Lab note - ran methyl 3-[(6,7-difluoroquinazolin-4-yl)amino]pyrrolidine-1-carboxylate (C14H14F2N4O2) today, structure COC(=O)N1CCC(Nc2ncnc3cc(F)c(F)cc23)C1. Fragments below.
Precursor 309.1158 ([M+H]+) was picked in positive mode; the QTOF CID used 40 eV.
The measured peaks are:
82.0653 | 20 C5H8N+,
84.0809 | 16 C5H10N+,
128.0711 | 19 C6H10NO2+,
165.0266 | 17 C8H3F2N2+,
181.0580 | 14,
182.0532 | 100 C8H6F2N3+,
206.0530 | 34 C10H6F2N3+,
208.0323 | 20,
234.0842 | 21 C12H10F2N3+,
249.0589 | 17 C11H7F2N4O+,
277.0898 | 78 C13H11F2N4O+
CCS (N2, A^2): 164.0
